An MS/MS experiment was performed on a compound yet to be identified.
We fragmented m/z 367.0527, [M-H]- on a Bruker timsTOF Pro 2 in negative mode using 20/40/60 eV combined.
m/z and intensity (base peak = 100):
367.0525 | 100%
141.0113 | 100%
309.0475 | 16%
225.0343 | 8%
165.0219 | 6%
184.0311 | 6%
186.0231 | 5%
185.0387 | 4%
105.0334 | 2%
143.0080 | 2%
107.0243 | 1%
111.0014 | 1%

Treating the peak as [M-H]- leaves a neutral of 367.0527 + 1.0073 = 368.0600 Da.
Accurate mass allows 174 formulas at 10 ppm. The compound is C16H17ClN2O4S (+0.6 ppm, 9 rings plus double bonds).
Diagnostic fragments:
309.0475 C14H14ClN2O2S-, loss of C2H2O2
225.0343 C9H9N2O3S-, loss of C7H7ClO
185.0387 C7H9N2O2S-, loss of C9H7ClO2
184.0311 C7H8N2O2S-, loss of C9H8ClO2
141.0113 C7H6ClO-, loss of C9H10N2O3S
Substructures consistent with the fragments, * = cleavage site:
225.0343 *CC(=O)Nc1nc(C)c(C(=O)OCC)s1
185.0387 *Nc1nc(C)c(C(=O)OCC)s1
184.0311 *Nc1nc(C)c(C(=O)OCC)s1
141.0113 *Oc1ccc(Cl)cc1C
The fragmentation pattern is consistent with CCOC(=O)c1sc(NC(=O)COc2ccc(Cl)cc2C)nc1C, formula C16H17ClN2O4S.
